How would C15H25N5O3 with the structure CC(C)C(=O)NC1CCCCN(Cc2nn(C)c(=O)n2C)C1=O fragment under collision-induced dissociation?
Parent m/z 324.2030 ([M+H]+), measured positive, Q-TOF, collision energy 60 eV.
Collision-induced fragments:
above 30% of base peak at m/z 126.0667 [C5H8N3O+].
5-30% at m/z 84.0808 [C5H10N+].
below 5% at m/z 69.0449.
